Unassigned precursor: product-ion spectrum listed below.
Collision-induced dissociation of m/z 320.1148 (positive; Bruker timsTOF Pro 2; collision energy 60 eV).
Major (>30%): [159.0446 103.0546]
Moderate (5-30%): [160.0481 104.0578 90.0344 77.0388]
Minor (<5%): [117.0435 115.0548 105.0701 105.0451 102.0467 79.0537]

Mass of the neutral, [M+H]+ basis: 320.1148 - 1.0073 = 319.1075 Da
Mass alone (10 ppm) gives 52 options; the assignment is C17H13N5O2, error +1.9 ppm, RDBE 14.
Major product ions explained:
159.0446 C10H7O2+, loss of C7H7N5
105.0701 C8H9+, loss of C9H5N5O2
103.0546 C8H7+, loss of C9H7N5O2
90.0344 C6H4N+, loss of C11H10N4O2
77.0388 C6H5+, loss of C11H9N5O2; phenyl
We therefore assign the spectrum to Cc1cccc2cc(C(=O)Nc3cccc(-c4nnn[nH]4)c3)oc12, a compound of formula C17H13N5O2.
